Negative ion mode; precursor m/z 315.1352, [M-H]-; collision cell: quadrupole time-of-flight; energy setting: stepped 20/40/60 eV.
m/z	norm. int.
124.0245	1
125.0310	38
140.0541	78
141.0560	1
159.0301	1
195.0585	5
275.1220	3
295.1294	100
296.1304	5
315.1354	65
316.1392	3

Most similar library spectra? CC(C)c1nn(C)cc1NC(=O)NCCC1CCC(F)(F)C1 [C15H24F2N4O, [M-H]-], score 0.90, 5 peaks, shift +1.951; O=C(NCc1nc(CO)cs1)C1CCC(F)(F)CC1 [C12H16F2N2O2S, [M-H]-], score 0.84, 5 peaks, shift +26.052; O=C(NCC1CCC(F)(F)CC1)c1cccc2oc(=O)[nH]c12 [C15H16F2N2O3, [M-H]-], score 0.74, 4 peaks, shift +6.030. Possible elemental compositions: C15H22F2N2OS (+1.2 ppm), C17H23ClF2O (+6.1 ppm), C17H20F4O (-8.1 ppm), C13H26ClFO5 (-8.9 ppm); 47 CHNOPSFCl formulas within 10 ppm. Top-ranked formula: C15H22F2N2OS. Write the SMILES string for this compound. CC(C)(C)c1csc(CNC(=O)C2CCC(F)(F)CC2)n1.
